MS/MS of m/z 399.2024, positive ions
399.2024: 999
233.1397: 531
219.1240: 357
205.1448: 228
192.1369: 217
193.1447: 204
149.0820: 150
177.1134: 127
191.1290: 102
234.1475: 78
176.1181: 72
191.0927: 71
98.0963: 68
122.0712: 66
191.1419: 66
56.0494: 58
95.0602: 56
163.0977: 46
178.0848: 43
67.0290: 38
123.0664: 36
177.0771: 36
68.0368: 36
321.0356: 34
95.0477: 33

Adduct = [M+H]+
Neutral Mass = 398.1954
Candidate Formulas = C17H31FO9 (-0.2 ppm), C13H27F5N4O4 (-0.3 ppm), C21H26N4O4 (-0.7 ppm), C16H26F4N4O3 (+2.6 ppm), C15H32Cl2N6O2 (-3.2 ppm); 44 CHNOPSFCl formulas within 5 ppm
Formula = C21H26N4O4
Fragments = 233.1397 C12H17N4O+, 219.1240 C11H15N4O+, 205.1448 C11H17N4+, 193.1447 C10H17N4+, 192.1369 C10H16N4+
Rdbe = 11
Groups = amide, ketone, methoxy, benzene ring, piperidine, pyrimidine
Smiles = O=C(C)c1ccc(OCC(=O)Nc2cc(N3CCC(C)CC3)ncn2)c(OC)c1
Instrument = Orbitrap ID-X, MSn scans merged into one pseudo-MS2
Collision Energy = stepped or merged NCE 20/40/45/60
